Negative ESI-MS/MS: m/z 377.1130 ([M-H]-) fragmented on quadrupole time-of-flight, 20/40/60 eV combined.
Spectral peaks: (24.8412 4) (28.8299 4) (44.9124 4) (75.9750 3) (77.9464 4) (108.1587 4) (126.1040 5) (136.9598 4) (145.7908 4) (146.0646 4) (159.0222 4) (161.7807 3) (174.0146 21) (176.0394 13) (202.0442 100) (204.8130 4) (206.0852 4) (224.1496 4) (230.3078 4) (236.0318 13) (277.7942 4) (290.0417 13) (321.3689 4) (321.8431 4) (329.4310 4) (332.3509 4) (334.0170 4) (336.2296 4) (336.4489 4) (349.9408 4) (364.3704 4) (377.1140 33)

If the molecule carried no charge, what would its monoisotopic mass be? 378.1184. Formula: C17H22N4O2S2. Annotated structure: CC(Sc1nc(N)c2c3c(sc2n1)CCCC3)C(=O)N1CCOCC1.
